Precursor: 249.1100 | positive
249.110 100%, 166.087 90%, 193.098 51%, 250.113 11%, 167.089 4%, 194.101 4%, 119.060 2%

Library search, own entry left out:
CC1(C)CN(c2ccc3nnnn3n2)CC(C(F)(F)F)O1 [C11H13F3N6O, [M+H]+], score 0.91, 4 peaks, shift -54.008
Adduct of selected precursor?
[M+H]+
Composition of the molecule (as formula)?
C10H12N6O2
Best-matching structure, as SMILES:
O=C(O)C1CCCN(c2ccc3nnnn3n2)C1
Identify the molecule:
1-{[1,2,3,4]tetrazolo[1,5-b]pyridazin-6-yl}piperidine-3-carboxylic acid
MS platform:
Bruker timsTOF Pro 2
CE:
20 eV
Collision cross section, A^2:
154.1
